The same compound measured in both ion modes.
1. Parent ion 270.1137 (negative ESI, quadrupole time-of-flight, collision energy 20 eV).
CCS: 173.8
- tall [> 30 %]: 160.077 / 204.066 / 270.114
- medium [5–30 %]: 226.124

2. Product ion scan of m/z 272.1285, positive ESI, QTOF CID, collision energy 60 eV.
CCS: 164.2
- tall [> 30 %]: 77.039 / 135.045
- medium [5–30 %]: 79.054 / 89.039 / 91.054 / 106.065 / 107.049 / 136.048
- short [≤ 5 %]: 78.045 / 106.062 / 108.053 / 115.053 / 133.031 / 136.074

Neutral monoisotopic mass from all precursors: 271.1210 from 270.1137 as [M-H]-, 271.1212 from 272.1285 as [M+H]+.
What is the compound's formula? C16H17NO3. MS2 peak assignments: from the [M-H]- precursor, 226.124 C15H16NO-, 204.066 C11H10NO3-, 160.077 C10H10NO-. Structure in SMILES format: c1ccc(CNC(=O)C2CC3C=CC2C3)cc1C(=O)O. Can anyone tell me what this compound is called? 3-[({bicyclo[2.2.1]hept-5-en-2-yl}formamido)methyl]benzoic acid.
